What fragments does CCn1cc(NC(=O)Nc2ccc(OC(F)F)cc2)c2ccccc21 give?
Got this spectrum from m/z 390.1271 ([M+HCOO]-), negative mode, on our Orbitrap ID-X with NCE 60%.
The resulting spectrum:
- big peaks (> 30 %): 158.041,107.037 [C6H5NO-]
- mid-size peaks (5–30 %): 118.029 [C7H4NO-],44.998
- small peaks (≤ 5 %): 138.035,90.034 [C6H4N-],134.024 [C7H4NO2-],130.053 [C8H6N2-]
